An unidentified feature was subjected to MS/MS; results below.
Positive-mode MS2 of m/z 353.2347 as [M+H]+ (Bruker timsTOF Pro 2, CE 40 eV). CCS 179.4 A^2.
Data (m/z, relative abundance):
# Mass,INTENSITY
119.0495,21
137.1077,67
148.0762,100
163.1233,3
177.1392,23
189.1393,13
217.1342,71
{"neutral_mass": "352.2263", "fragments": "217.1342 C13H17N2O+; 189.1393 C12H17N2+; 177.1392 C11H17N2+; 148.0762 C9H10NO+; 137.1077 C8H13N2+; 119.0495 C8H7O+", "formula": "C21H28N4O", "groups": "amide, tertiary amine, benzene ring, pyrrolidine, imidazole", "smiles": "C(c1cccc(C(=O)NC)c1)N1CCCC1c1nc2c(n1C)CCCC2"}
